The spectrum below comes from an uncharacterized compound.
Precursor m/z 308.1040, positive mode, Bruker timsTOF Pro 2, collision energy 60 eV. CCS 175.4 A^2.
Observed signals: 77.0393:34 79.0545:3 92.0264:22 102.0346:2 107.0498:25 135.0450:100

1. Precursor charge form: [M+H]+
2. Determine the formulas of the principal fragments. 107.0498 C7H7O+; 77.0393 C6H5+
3. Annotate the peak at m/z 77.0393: C6H5+
4. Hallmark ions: 77.0393 = phenyl
5. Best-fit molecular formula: C17H13N3O3
6. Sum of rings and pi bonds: 13
7. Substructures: methoxy; nitrile; benzene ring
8. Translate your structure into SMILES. COc1ccc(-c2nnc(COc3cccc(C#N)c3)o2)cc1
